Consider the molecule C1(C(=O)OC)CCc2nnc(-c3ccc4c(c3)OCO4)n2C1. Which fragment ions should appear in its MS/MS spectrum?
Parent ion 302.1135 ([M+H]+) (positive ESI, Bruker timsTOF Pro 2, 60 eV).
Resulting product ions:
++ [5–30 %]: 78.034 105.045 146.024 147.033 158.072 183.080 203.069 212.082 242.092. +++ [> 30 %]: 148.040 184.088.
